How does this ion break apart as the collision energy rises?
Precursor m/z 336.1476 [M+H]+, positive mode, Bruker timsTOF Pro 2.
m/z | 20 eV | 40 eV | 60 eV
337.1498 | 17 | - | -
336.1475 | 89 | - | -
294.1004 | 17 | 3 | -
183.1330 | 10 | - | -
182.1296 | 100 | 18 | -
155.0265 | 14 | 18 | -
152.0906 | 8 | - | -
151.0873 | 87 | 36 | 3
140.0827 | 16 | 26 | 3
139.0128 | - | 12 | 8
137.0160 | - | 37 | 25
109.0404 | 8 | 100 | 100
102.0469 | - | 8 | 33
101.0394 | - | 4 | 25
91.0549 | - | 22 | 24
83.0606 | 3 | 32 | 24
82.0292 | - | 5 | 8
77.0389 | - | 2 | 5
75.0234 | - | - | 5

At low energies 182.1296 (C9H16N3O+) dominates the spectrum; 109.0404 (C5H5N2O+) does so at high energies.
{"fragments": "294.1004 C14H17ClN3O2+; 182.1296 C9H16N3O+; 155.0265 C8H8ClO+; 151.0873 C8H11N2O+; 140.0827 C6H10N3O+; 137.0160 C8H6Cl+; 109.0404 C5H5N2O+; 102.0469 C8H6+", "formula": "C17H22ClN3O2", "smiles": "c1(C)nn(C(C)C)cc1C(=O)N(C)C(CO)c1ccc(Cl)cc1"}
